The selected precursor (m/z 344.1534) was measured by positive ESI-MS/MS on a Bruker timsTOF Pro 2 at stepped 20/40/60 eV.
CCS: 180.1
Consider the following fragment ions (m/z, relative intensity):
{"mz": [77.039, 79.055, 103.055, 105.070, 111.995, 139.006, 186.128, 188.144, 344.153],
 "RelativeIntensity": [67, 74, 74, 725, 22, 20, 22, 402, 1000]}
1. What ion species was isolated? [M+H]+
2. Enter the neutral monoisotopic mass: 343.1451
3. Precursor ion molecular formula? C19H23ClN3O+
4. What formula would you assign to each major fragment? 188.144 C13H18N+, 105.070 C8H9+, 103.055 C8H7+
5. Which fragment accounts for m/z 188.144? C13H18N+
6. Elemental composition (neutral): C19H22ClN3O
7. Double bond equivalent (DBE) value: 10
8. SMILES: O=C(NC1CCN(CCc2ccccc2)CC1)c1cc(Cl)ccn1
